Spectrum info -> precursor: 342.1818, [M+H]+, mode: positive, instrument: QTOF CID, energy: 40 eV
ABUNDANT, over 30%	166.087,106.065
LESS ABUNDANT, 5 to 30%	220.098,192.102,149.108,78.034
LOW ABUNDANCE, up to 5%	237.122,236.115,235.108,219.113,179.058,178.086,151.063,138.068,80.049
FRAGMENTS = 192.102 C11H14NO2+, 166.087 C9H12NO2+, 149.108 C9H13N2+, 106.065 C7H8N+, 78.034 C5H4N+
FORMULA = C19H23N3O3
SMILES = COc1cc(OC)cc(N2CCC(NC(C)c3ccccn3)C2=O)c1
NAME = 1-(3,5-dimethoxyphenyl)-3-{[1-(pyridin-2-yl)ethyl]amino}pyrrolidin-2-one
